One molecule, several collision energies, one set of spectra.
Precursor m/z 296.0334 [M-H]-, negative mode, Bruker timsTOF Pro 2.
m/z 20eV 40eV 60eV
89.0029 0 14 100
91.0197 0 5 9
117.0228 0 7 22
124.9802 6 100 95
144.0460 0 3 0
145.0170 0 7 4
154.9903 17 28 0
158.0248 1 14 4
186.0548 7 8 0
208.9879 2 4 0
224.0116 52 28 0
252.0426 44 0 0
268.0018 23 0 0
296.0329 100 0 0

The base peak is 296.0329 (C13H11ClNO5-) when the collision energy is low and 89.0029 (C6HO-) when it is high.
- State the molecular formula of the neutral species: C13H12ClNO5
- Any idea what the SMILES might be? O=C(NC1(C(=O)O)CCC1)c1cc(Cl)c2c(c1)OCO2
